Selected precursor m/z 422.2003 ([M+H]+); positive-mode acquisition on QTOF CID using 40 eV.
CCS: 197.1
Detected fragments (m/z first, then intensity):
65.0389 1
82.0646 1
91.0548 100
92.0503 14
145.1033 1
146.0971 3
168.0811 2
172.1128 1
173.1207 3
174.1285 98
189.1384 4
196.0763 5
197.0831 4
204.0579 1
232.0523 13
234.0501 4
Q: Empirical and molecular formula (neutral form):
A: C25H28ClN3O
Q: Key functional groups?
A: secondary amine, tertiary amine, benzene ring, pyridine, piperidine, aryl chloride
Q: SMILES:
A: Clc1ccc(OCc2cccnc2)c(CNC2CCN(Cc3ccccc3)CC2)c1
Q: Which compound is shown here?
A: 1-benzyl-N-({5-chloro-2-[(pyridin-3-yl)methoxy]phenyl}methyl)piperidin-4-amine
